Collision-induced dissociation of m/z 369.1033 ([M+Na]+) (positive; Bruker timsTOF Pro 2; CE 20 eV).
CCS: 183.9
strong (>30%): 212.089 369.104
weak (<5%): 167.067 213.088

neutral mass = 346.1129
formula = C18H16F2N2O3
fragments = 212.089 C11H12F2NO+
groups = alcohol, tertiary amine, benzene ring, pyrrolidine, furan, aryl fluoride
smiles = OC1CC(c2cc(F)ccc2F)N(Cc2cc(-c3ccco3)on2)C1
name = 5-(2,5-difluorophenyl)-1-{[5-(furan-2-yl)-1,2-oxazol-3-yl]methyl}pyrrolidin-3-ol
